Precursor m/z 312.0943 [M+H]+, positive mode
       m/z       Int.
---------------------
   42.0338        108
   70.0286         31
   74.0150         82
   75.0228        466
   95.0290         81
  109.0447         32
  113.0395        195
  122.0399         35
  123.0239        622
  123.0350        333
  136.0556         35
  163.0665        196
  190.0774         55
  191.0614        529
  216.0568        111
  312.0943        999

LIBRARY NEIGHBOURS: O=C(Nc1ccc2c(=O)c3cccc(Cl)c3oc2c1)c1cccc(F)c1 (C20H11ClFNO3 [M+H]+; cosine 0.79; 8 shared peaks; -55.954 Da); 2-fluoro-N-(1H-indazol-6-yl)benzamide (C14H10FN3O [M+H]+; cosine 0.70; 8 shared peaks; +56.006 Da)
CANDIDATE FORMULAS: C17H11F2N3O (0.0 ppm), C11H19ClFN3O2S (-0.1 ppm), C7H9F4N9O (+1.3 ppm), C14H12F3N3O2 (-3.7 ppm), C10H8F3N9 (+5.0 ppm); 26 CHNOPSFCl formulas within 5 ppm
FORMULA: C17H11F2N3O
DIAGNOSTIC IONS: 109.0447 = fluorobenzyl
SMILES: n1cc(NC(=O)c2ccc(F)cc2)cnc1-c1ccc(F)cc1
NAME: 4-fluoro-N-[2-(4-fluorophenyl)pyrimidin-5-yl]benzamide
INSTRUMENT: Orbitrap ID-X, MSn scans merged into one pseudo-MS2
COLLISION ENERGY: stepped or merged NCE 20/40/45/60
